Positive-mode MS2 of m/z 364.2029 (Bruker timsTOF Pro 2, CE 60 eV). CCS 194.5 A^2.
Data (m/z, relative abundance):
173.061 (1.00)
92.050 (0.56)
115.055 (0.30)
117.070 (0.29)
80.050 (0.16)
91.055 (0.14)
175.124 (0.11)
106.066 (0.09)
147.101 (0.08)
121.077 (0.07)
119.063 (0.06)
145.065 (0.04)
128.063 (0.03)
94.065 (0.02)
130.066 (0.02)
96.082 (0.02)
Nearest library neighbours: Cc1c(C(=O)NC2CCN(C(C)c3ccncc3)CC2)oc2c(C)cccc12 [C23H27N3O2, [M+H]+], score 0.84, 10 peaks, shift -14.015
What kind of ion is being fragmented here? [M+H]+
Molecule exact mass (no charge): 363.1947
Predicted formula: C22H25N3O2
Predicted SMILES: c1cc(CN2CCC(NC(=O)c3oc4c(C)cccc4c3C)CC2)ccn1
Any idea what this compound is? 3,7-dimethyl-N-{1-[(pyridin-4-yl)methyl]piperidin-4-yl}-1-benzofuran-2-carboxamide
